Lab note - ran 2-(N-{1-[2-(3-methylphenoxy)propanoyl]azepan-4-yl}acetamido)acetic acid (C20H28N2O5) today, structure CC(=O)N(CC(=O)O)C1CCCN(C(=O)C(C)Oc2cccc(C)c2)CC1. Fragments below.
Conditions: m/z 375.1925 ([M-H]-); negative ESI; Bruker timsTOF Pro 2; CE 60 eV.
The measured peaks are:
107.049,100
106.066,7
106.042,4
92.026,4
161.061,3
133.066,2
